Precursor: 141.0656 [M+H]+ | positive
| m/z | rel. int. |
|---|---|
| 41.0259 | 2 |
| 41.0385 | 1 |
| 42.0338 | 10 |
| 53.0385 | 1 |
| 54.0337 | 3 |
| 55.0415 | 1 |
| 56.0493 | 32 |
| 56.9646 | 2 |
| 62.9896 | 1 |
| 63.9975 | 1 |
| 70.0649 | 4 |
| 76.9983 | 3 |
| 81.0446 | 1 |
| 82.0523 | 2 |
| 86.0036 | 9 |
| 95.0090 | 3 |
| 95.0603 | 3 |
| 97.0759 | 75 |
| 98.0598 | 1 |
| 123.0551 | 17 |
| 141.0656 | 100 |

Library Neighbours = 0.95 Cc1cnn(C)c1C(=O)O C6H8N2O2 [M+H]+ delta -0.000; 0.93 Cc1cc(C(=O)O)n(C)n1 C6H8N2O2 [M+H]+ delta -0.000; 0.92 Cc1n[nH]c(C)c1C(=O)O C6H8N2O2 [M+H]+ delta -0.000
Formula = C6H8N2O2
Precursor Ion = C6H9N2O2+
Fragments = 123.0551 C6H7N2O+, 97.0759 C5H9N2+, 95.0603 C5H7N2+
Smiles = Cc1c(C(=O)O)cnn1C
Name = 1,5-Dimethyl-1H-pyrazole-4-carboxylic acid
Instrument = Orbitrap ID-X, MSn scans merged into one pseudo-MS2
Collision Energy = merged NCE 20/30/40/60
